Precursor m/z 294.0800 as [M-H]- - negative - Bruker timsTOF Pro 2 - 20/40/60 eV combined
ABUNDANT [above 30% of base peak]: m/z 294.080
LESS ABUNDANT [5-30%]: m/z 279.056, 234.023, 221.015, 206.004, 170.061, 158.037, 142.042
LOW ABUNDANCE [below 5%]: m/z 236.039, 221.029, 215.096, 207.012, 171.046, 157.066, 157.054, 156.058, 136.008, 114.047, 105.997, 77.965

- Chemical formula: C14H17NO4S
- Structure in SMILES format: C(CO)CNS(=O)(=O)c1ccc(OC)c2ccccc12
